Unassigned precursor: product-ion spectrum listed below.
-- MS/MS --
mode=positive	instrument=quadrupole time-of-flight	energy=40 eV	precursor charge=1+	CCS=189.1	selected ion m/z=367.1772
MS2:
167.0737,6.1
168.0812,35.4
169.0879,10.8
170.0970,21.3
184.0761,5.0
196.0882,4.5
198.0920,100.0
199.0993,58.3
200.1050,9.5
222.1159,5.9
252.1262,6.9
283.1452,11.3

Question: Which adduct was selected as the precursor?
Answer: [M+H]+
Question: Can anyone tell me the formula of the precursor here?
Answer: C20H23N4O3+
Question: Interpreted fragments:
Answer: 198.0920 C13H12NO+; 170.0970 C12H12N+; 168.0812 C12H10N+
Question: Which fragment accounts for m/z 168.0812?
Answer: C12H10N+
Question: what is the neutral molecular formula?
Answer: C20H22N4O3
Question: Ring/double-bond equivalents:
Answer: 12
Question: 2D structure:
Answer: C1COCC(c2nc(C)no2)N1Cc1cc(-c2ccncc2)ccc1OC
